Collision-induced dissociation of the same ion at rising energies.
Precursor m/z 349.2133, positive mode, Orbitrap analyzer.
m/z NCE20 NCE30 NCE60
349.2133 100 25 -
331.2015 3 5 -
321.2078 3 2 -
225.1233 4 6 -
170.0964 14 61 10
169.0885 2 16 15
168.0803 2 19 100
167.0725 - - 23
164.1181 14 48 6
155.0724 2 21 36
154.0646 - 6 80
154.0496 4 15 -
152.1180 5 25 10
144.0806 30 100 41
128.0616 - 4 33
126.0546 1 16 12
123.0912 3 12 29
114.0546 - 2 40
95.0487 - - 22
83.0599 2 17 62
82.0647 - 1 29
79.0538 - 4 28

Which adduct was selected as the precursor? [M+H]+. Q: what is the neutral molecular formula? C20H24N6. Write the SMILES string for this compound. Cn1ccnc1C1CCN(Cc2nnn(-c3ccccc3)c2C2CC2)C1.
